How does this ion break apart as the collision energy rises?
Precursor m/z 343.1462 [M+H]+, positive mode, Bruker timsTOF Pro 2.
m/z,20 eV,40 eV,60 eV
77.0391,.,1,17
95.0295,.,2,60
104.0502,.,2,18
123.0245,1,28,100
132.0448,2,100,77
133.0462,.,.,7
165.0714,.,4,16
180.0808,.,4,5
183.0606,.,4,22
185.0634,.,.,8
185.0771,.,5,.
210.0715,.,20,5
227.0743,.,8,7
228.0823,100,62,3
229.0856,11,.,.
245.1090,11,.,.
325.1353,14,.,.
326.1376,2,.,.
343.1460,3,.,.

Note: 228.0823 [C14H11FNO+] is the top peak at low CE, replaced by 123.0245 [C7H4FO+] once the energy is high.
Product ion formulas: 325.1353 C19H18FN2O2+; 245.1090 C14H14FN2O+; 228.0823 C14H11FNO+; 210.0715 C14H9FN+; 132.0448 C8H6NO+; 123.0245 C7H4FO+; 95.0295 C6H4F+; 77.0391 C6H5+. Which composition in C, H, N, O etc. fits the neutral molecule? C19H19FN2O3. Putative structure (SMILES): O=C(Nc1cccc(CNC(=O)C2(O)CCC2)c1)c1cccc(F)c1.
